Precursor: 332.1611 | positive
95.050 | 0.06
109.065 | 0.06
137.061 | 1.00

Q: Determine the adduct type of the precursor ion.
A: [M+H]+
Q: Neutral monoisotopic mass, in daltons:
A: 331.1532
Q: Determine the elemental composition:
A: C17H21N3O4
Q: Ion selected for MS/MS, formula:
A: C17H22N3O4+
Q: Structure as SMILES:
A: n1cc(C(=O)O)cn1C1CCN(C(=O)c2c(C)oc(C)c2C)CC1
Q: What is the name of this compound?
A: 1-[1-(2,4,5-trimethylfuran-3-carbonyl)piperidin-4-yl]-1H-pyrazole-4-carboxylic acid
Q: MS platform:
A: Bruker timsTOF Pro 2
Q: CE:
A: 40 eV
Q: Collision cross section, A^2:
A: 183.7
